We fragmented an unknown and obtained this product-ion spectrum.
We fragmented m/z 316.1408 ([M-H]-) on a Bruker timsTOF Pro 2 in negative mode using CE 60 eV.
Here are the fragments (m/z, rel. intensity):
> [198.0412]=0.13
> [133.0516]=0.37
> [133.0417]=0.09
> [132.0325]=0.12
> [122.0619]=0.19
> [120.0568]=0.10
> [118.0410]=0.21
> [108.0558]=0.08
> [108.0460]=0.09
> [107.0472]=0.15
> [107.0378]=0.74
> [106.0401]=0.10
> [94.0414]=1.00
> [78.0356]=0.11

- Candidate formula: C15H19N5O3
- Best-matching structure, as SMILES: COc1cc(C(=O)N2CC(OC)CC2c2ncn[nH]2)cc(C)n1
